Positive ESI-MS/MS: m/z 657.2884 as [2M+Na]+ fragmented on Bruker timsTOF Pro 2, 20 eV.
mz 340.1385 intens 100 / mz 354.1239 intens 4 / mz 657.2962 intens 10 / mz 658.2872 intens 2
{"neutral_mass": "317.1488", "formula": "C15H19N5O3", "precursor_ion": "C30H38N10NaO6+", "rdbe": "9"}
